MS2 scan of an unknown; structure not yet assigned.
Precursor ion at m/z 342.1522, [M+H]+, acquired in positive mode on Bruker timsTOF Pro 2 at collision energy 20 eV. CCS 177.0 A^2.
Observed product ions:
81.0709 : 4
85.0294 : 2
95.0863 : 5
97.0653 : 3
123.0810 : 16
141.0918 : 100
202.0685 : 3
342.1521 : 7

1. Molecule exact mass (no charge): 341.1439
2. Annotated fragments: 141.0918 C8H13O2+; 97.0653 C6H9O+; 95.0863 C7H11+; 81.0709 C6H9+
3. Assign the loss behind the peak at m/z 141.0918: C9H9F2NO2
4. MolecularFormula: C17H21F2NO4
5. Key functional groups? carboxylic acid, amide, benzene ring, aryl fluoride
6. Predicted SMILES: CC(NC(=O)CCC1CCCCO1)(C(=O)O)c1cc(F)ccc1F
